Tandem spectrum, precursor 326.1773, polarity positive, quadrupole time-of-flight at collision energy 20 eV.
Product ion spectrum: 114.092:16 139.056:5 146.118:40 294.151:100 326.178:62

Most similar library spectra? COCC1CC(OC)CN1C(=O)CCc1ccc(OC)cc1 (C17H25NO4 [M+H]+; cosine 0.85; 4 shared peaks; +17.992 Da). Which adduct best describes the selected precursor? [M+H]+. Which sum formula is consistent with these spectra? C17H24FNO4. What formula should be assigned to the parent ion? C17H25FNO4+. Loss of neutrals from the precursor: CH4O (methanol) to 294.151. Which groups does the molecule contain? amide; methoxy; benzene ring; pyrrolidine; aryl fluoride. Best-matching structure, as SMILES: C(Cc1ccc(OC)c(F)c1)C(=O)N1CC(OC)CC1COC.
